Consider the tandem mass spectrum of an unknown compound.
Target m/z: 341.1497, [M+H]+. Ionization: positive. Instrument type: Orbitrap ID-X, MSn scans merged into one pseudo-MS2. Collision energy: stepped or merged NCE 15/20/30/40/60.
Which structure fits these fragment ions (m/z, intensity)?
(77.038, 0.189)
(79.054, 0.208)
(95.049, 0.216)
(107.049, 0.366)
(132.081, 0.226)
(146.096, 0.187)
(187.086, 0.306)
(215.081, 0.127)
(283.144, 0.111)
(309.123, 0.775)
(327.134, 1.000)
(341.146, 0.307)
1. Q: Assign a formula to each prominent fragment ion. 327.134 C18H19N2O4+; 309.123 C18H17N2O3+; 187.086 C11H11N2O+; 132.081 C9H10N+; 107.049 C7H7O+; 95.049 C6H7O+; 79.054 C6H7+; 77.038 C6H5+
2. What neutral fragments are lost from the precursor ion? CH4O (methanol) to 309.123
3. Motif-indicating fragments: 77.038 = phenyl
4. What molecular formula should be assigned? C19H20N2O4
5. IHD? 11
6. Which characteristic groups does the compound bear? amide; methoxy; carbamate; benzene ring
7. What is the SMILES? COC(=O)N1CCc2ccc(NC(=O)COc3ccccc3)cc2C1
